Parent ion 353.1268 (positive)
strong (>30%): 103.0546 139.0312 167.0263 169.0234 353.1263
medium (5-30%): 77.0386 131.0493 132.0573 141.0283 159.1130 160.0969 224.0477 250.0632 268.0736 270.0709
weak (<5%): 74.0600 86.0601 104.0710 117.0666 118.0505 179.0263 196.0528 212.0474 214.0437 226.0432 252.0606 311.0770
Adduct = [M+H]+
Formula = C17H21ClN2O4
Precursor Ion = C17H22ClN2O4+
Rdbe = 8
Smiles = CC(C)NC(=O)OC1CN(C(=O)C2CCOc3ccc(Cl)cc32)C1
Instrument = Bruker timsTOF Pro 2
Collision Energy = 20/40/60 eV combined
Ccs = 176.2
